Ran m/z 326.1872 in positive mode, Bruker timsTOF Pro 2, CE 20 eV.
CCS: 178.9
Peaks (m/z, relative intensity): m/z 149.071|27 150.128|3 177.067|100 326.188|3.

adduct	[M+H]+
neutral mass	325.1790
precursor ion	C19H24N3O2+
fragments	177.067 C9H9N2O2+; 149.071 C8H9N2O+
formula	C19H23N3O2
rdbe	10
groups	amide, benzene ring
name	2-(3-cyclopropyl-6-oxo-1,6-dihydropyridazin-1-yl)-N-(2-methyl-2-phenylpropyl)acetamide
smiles	CC(C)(CNC(=O)Cn1nc(C2CC2)ccc1=O)c1ccccc1
